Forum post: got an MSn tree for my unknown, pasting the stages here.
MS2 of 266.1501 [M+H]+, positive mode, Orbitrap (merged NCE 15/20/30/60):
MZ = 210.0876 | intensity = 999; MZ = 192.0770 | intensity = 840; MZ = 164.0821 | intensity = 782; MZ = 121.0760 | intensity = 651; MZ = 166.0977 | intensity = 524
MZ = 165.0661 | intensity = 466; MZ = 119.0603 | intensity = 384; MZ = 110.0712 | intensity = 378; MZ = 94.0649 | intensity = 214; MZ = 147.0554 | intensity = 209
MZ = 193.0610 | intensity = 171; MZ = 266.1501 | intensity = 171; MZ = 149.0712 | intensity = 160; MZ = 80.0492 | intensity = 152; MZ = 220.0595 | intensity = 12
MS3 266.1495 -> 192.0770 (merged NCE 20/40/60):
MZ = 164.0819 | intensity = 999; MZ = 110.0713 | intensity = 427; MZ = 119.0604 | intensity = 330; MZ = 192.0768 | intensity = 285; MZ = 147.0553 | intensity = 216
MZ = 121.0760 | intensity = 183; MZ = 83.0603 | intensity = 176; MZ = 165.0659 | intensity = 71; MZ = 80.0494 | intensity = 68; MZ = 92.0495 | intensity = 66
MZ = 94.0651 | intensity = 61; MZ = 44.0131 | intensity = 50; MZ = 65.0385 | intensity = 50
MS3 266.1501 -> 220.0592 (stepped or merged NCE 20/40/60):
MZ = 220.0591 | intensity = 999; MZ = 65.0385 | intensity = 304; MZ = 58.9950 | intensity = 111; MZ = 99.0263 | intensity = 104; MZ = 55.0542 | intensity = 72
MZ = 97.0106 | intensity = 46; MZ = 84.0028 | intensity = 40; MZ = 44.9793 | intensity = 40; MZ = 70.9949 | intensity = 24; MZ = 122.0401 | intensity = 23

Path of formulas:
C13H20N3O3+ -(C4H10O)-> C9H10N3O2+
formula	C13H19N3O3
name	1-tert-butyl-2-(1-methyl-1H-pyrazol-4-yl)-5-oxopyrrolidine-3-carboxylic acid
smiles	Cn1cc(C2C(C(=O)O)CC(=O)N2C(C)(C)C)cn1
